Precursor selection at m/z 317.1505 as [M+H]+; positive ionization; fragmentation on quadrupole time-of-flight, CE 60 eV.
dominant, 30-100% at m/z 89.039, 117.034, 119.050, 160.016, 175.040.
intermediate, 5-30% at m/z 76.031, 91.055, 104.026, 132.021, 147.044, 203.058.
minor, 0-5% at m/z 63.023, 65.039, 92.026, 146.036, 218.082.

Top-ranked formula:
C17H20N2O4
Tentative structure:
CCCC1C(=O)NCCN1C(=O)c1cc2cccc(OC)c2o1
Identify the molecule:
4-(7-methoxy-1-benzofuran-2-carbonyl)-3-propylpiperazin-2-one
